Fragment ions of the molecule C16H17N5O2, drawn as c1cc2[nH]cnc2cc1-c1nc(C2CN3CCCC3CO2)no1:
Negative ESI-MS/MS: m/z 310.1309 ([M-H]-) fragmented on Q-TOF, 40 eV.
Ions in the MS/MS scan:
117.0456 15
141.0318 8
142.0418 34
158.0371 100
161.0388 8
237.0808 10
310.1315 7
